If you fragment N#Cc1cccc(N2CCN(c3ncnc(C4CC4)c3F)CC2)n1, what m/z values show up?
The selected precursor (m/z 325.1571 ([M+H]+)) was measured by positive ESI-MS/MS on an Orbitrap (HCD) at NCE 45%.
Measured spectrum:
**over 30%** 172.087
**5 to 30%** 146.071; 180.093; 325.157
**up to 5%** 121.040; 148.050; 153.082; 160.087
